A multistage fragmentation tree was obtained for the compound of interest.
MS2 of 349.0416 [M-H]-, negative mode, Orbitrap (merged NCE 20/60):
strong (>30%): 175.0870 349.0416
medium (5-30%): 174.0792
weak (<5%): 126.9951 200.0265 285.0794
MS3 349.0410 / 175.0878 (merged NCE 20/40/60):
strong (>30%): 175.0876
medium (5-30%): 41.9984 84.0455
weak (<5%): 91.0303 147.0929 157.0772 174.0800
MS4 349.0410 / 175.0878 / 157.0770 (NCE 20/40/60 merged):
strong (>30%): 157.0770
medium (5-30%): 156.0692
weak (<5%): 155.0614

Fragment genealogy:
C16H14ClN2O3S-, minus C6H3ClO2S gives C10H11N2O-, minus H2O gives C10H9N2-
Question: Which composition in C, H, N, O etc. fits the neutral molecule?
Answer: C16H15ClN2O3S
Question: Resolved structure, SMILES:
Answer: O=C1CCCN1c1cccc(NS(=O)(=O)c2cccc(Cl)c2)c1
